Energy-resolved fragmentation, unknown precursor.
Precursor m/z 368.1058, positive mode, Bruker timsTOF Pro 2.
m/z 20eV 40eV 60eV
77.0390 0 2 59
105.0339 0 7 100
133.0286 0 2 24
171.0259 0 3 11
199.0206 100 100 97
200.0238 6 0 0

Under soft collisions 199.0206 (C9H5F2O3+) leads; under hard collisions 105.0339 (C7H5O+) leads.
{"adduct": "[M+H]+", "fragments": "199.0206 C9H5F2O3+, 171.0259 C8H5F2O2+, 133.0286 C8H5O2+, 105.0339 C7H5O+, 77.0390 C6H5+", "formula": "C16H15F2N3O5", "smiles": "Cc1noc(C2COCCN2C(=O)c2ccc3c(c2C)OC(F)(F)O3)n1"}
